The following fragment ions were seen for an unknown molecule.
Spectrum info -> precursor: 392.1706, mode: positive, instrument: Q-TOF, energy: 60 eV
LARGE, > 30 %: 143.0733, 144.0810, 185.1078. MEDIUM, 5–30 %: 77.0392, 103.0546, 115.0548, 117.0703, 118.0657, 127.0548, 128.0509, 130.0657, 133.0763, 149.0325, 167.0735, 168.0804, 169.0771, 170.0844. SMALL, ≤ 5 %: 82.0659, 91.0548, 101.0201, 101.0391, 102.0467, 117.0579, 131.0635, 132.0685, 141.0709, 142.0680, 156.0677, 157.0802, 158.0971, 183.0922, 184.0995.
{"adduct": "[M+H]+", "precursor_ion": "C19H21F3N5O+", "formula": "C19H20F3N5O", "rdbe": "11", "smiles": "Cc1nn(-c2ccccc2)c(C)c1CN(C)C(=O)Cn1ccc(C(F)(F)F)n1"}
